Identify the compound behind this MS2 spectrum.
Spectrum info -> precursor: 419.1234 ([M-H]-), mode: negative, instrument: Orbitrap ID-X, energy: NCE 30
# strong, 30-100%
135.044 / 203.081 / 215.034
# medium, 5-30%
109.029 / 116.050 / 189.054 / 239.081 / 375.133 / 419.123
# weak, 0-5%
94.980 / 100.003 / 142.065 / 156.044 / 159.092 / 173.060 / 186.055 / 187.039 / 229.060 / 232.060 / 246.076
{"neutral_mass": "420.1321", "precursor_ion": "C23H19N2O6-", "fragments": "375.133 C22H19N2O4-, 215.034 C12H7O4-, 203.081 C11H11N2O2-, 189.054 C11H9O3-, 135.044 C8H7O2-", "neutral_losses": "CO2 (carbon dioxide) to 375.133", "formula": "C23H20N2O6", "rdbe": "15", "class": "Organic acids and derivatives > Carboxylic acids and derivatives", "groups": "carboxylic acid; amide; phenol; benzene ring; indole", "smiles": "Cc1c(CC(=O)NC(Cc2c[nH]c3ccccc23)C(=O)O)c(=O)oc2cc(O)ccc12", "name": "EiM07-20340"}
